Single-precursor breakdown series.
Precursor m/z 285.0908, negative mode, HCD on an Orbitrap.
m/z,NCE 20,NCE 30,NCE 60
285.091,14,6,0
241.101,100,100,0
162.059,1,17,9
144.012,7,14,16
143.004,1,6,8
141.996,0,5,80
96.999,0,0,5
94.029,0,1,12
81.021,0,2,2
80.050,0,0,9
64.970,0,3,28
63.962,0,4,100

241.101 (C11H17N2O2S-) dominates at low energy and 63.962 (O2S-) at high energy.
adduct: [M-H]-
formula: C12H18N2O4S
smiles: CC1CCCN(S(=O)(=O)c2cc(C(=O)O)n(C)c2)C1
name: 1-METHYL-4-[(3-METHYLPIPERIDIN-1-YL)SULFONYL]-1H-PYRROLE-2-CARBOXYLIC ACID
